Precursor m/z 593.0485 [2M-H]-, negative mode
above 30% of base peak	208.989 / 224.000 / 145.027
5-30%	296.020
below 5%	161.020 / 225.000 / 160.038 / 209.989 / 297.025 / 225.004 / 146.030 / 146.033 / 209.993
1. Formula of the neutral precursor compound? C10H10F3NO4S
2. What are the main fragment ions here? 145.027 C7H4F3-
3. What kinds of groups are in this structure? carboxylic acid, sulfonamide, benzene ring, trifluoromethyl
4. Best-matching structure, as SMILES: CC(NS(=O)(=O)c1cccc(C(F)(F)F)c1)C(=O)O
5. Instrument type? Bruker timsTOF Pro 2
6. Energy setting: 60 eV
7. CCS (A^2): 213.3
